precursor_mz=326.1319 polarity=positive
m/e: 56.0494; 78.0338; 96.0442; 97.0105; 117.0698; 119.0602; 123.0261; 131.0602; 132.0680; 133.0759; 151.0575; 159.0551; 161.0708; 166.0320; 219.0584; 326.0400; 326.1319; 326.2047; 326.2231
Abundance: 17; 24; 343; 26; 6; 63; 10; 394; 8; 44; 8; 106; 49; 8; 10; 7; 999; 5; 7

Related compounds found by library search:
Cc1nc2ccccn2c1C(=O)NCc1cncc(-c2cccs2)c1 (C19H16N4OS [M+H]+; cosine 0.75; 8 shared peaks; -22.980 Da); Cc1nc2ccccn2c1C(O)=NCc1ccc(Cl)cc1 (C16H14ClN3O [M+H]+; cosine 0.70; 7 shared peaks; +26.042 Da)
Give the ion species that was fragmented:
[M+H]+
Empirical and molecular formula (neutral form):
C18H19N3OS
Fragment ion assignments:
161.0708 C9H9N2O+, 159.0551 C9H7N2O+, 133.0759 C8H9N2+, 131.0602 C8H7N2+, 119.0602 C7H7N2+, 96.0442 C5H6NO+
SMILES:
Cc1nc2ccccn2c1C(=O)N1CCC(c2cccs2)CC1
Which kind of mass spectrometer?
Orbitrap ID-X
Which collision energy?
merged NCE 20/60
